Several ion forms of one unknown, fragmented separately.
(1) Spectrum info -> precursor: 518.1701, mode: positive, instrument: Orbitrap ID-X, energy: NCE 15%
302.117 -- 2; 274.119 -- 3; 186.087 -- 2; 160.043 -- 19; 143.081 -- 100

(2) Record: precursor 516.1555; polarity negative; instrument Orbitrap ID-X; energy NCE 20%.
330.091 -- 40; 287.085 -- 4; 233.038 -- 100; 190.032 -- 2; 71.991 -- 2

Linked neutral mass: 517.1628 from 518.1701 as [M+H]+, 517.1628 from 516.1555 as [M-H]-
formula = C23H27N5O7S
fragments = from the [M+H]+ precursor, 274.119 C14H16N3O3+; 160.043 C6H10NO2S+; 143.081 C6H11N2O2+
smiles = CCN1CCN(C(=O)NC(C(=O)NC2C(=O)N3C2SC(C)(C)C3C(=O)O)c2ccccc2)C(=O)C1=O
name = piperacillin
